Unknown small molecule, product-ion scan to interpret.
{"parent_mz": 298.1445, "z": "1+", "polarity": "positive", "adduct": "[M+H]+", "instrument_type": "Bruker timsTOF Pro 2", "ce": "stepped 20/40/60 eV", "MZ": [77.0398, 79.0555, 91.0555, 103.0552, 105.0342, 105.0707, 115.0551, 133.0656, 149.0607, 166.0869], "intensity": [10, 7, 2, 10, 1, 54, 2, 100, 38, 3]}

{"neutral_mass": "297.1365", "precursor_ion": "C18H20NO3+", "diagnostic_ions": "91.0555 = benzyl/tropylium, 77.0398 = phenyl", "formula": "C18H19NO3", "smiles": "c1ccc2c(c1)OCCC2NCc1cccc2c1OCCO2", "name": "N-[(2,3-dihydro-1,4-benzodioxin-5-yl)methyl]-3,4-dihydro-2H-1-benzopyran-4-amine"}
